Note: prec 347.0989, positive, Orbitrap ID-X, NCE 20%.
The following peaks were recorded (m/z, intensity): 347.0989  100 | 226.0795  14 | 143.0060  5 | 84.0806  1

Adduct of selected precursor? [M+H]+
What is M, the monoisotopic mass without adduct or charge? 346.0918
Calculated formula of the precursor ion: C15H21ClFN2O2S+
m/z 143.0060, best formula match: C7H5ClF+
Based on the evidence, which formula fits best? C15H20ClFN2O2S
Double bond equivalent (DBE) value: 6
What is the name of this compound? N-{1-[(2-chloro-6-fluorophenyl)methyl]piperidin-3-yl}cyclopropanesulfonamide
Annotation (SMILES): O=S(=O)(NC1CCCN(Cc2c(F)cccc2Cl)C1)C1CC1
